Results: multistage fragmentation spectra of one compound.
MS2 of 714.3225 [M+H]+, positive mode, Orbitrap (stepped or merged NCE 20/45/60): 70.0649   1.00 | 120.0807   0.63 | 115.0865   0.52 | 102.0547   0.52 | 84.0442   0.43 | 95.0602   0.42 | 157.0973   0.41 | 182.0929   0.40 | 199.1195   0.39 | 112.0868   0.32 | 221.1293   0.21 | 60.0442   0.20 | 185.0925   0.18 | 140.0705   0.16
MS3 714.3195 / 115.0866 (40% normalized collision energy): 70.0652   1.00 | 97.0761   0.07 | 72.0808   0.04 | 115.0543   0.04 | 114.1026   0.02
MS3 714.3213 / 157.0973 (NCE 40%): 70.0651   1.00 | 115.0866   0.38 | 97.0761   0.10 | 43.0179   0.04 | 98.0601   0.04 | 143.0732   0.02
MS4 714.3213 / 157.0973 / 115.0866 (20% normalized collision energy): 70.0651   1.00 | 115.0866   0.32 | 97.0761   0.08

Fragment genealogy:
C32H44N9O10+, minus C27H33N7O9 gives C5H11N2O+
C32H44N9O10+, minus C25H31N7O8 gives C7H13N2O2+, minus C2H2O gives C5H11N2O+
Formula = C32H43N9O10
Name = RETF
Smiles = OC(=O)CCC(NC(=O)C(CCCN=C(N)N)NC(C)=O)C(=O)NC(C(=O)NC(Cc1ccccc1)C(=O)Nc1ccc([N+](=O)[O-])cc1)C(C)O
